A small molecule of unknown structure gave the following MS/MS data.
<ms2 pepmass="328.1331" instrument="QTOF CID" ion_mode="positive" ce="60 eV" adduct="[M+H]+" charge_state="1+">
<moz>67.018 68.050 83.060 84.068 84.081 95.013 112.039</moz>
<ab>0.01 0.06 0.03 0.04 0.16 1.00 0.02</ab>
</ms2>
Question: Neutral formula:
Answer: C14H21N3O4S
Question: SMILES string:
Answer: O=C(c1ccco1)N1CCN(S(=O)(=O)N2CCCCC2)CC1
